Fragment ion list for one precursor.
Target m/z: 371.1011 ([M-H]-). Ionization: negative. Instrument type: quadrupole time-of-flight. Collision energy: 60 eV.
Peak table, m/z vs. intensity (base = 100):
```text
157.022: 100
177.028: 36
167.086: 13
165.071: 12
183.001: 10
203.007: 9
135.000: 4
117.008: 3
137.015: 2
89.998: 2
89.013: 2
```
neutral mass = 372.1086
precursor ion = C20H14F3N2O2-
fragments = 183.001 C7HF2N2O2-, 177.028 C6H4F3N2O-, 167.086 C13H11-, 165.071 C13H9-, 157.022 C6H3F2N2O-
formula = C20H15F3N2O2
rdbe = 13
smiles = O=C(Nc1cc(C(F)(F)F)c[nH]c1=O)C(c1ccccc1)c1ccccc1
name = N-[2-oxo-5-(trifluoromethyl)-1,2-dihydropyridin-3-yl]-2,2-diphenylacetamide
